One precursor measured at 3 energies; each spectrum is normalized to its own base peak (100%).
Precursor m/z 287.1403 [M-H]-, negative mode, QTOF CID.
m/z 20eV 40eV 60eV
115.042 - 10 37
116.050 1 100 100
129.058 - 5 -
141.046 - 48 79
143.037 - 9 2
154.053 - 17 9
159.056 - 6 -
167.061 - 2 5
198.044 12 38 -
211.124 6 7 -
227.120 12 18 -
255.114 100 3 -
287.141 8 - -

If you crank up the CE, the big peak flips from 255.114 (C15H15N2O2-) to 116.050 (C8H6N-).
{"formula": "C16H20N2O3", "smiles": "C(C)(C)CC(NC(=O)c1cc2ccccc2[nH]1)C(=O)OC"}
